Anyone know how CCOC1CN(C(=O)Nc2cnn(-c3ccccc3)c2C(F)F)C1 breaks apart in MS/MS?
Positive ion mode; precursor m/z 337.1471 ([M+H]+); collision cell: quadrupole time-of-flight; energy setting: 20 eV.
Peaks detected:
**Big peaks (30-100%)** 216.057 [C11H7FN3O+] / 317.141 [C16H18FN4O2+]
**Mid-size peaks (5-30%)** 85.065 [C5H9O+] / 213.077 [C11H9N4O+] / 225.077 [C12H9N4O+] / 236.063 [C11H8F2N3O+] / 297.134 [C16H17N4O2+] / 337.147 [C16H19F2N4O2+]
